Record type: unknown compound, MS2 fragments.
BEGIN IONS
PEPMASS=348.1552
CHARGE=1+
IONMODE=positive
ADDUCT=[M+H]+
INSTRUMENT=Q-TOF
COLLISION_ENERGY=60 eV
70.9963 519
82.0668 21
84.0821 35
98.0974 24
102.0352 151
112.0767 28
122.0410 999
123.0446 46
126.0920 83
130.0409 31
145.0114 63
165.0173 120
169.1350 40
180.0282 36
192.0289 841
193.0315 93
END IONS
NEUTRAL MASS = 347.1468
PRECURSOR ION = C18H23FN3OS+
FRAGMENTS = 192.0289 C10H7FNS+; 180.0282 C9H7FNS+; 169.1350 C9H17N2O+; 126.0920 C7H12NO+; 84.0821 C5H10N+
DIAGNOSTIC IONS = 84.0821 = tetrahydropyridinium (piperidine type)
FORMULA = C18H22FN3OS
RDBE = 9
GROUPS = amide; tertiary amine; benzene ring; piperidine; thiazole; aryl fluoride
SMILES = CCNC(=O)C1CCCN(Cc2csc(-c3ccccc3F)n2)C1
